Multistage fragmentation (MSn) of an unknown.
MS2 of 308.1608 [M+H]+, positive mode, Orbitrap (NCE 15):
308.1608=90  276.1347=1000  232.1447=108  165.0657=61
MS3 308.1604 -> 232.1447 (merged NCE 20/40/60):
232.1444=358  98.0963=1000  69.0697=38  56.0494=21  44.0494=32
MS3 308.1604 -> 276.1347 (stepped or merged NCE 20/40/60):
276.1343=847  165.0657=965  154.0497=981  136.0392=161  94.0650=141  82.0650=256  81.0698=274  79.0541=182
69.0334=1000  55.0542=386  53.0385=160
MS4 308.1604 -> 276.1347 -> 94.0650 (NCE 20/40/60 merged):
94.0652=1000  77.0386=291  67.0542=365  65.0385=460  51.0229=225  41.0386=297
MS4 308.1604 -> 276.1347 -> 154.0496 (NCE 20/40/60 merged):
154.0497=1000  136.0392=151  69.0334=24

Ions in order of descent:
C15H22N3O4+ -(C2H4O3)-> C13H18N3O+
C15H22N3O4+ -(CH4O)-> C14H18N3O3+ -(C8H10N2O3)-> C6H8N+
C15H22N3O4+ -(CH4O)-> C14H18N3O3+ -(C7H10N2)-> C7H8NO3+
formula	C15H21N3O4
smiles	COC(=O)N1CCC(CNC(=O)c2cc(C3CC3)on2)CC1
